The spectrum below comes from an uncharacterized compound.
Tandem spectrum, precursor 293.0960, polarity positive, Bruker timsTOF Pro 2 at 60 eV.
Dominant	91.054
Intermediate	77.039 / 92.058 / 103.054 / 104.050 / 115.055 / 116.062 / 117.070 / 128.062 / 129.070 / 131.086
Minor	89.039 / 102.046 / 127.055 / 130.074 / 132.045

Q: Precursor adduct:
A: [M+H]+
Q: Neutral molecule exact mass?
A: 292.0882
Q: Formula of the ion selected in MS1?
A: C14H17N2O3S+
Q: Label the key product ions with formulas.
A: 131.086 C10H11+, 129.070 C10H9+, 117.070 C9H9+, 116.062 C9H8+, 115.055 C9H7+, 103.054 C8H7+, 91.054 C7H7+, 77.039 C6H5+
Q: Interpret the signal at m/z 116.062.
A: C9H8+
Q: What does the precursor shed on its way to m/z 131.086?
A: C4H6N2O3S
Q: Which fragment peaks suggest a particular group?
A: 91.054 = benzyl/tropylium, 77.039 = phenyl
Q: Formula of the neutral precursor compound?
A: C14H16N2O3S
Q: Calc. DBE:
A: 8
Q: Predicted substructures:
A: benzene ring
Q: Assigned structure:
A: c1ccccc1C(c1nc(CS(C)(=O)=O)no1)C1CC1
